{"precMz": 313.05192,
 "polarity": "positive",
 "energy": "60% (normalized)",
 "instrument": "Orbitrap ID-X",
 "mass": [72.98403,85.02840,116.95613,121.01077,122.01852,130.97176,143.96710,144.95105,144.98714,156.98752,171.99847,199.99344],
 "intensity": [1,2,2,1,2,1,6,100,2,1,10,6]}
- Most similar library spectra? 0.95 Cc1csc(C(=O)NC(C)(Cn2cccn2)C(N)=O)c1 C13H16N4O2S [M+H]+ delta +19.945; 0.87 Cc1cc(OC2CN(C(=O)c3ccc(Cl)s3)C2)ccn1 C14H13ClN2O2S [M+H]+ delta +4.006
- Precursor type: [M+H]+
- Anyone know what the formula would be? C12H13ClN4O2S
- Formula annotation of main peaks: 199.99344 C8H7ClNOS+; 171.99847 C7H7ClNS+; 144.95105 C5H2ClOS+; 143.96710 C5H3ClNS+
- Ring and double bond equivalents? 8
- Identify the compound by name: 2-[(4-chlorothiophen-3-yl)formamido]-2-methyl-3-(1H-pyrazol-1-yl)propanamide
- Top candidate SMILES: C(=O)(NC(C)(Cn1cccn1)C(N)=O)c1cscc1Cl
